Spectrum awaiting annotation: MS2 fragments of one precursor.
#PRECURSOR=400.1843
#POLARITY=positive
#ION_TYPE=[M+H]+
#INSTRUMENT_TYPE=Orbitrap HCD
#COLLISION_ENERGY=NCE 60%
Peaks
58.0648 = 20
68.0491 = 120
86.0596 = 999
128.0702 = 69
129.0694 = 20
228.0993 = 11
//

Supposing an [M+H]+ ion, M works out to 400.1843 - 1.0073 = 399.1770 Da.
Accurate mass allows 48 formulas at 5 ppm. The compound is C19H24F3N3O3 (+0.1 ppm, 8 rings plus double bonds).
Formulas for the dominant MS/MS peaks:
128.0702 C6H10NO2+, loss of C13H15F3N2O
86.0596 C4H8NO+, loss of C15H17F3N2O2
68.0491 C4H6N+, loss of C15H19F3N2O3
Observed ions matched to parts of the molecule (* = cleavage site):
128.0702 *C1CC(O)CN1C(C)=O
86.0596 *C1CC(O)CN1*
The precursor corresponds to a C19H24F3N3O3 species with structure CC(=O)N1CC(O)CC1C(=O)NC1CN(CC(F)(F)F)CC1c1ccccc1.
